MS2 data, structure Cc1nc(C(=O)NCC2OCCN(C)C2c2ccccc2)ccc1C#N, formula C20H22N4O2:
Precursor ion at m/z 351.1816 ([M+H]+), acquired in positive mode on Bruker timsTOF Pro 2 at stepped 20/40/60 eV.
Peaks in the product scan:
{"ms2": [[90.035, 7], [91.055, 7], [99.069, 5], [115.055, 4], [135.056, 6], [144.082, 11], [145.041, 21], [145.090, 4], [146.097, 4], [147.105, 6], [174.069, 28], [178.124, 11], [190.124, 100], [320.140, 8], [351.183, 84]]}
Collision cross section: 192.0
